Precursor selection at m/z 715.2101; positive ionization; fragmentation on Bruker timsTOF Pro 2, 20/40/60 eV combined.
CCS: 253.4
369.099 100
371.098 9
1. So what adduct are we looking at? [2M+Na]+
2. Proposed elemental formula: C16H18N4O3S
3. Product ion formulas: 369.099 C16H18N4NaO3S+
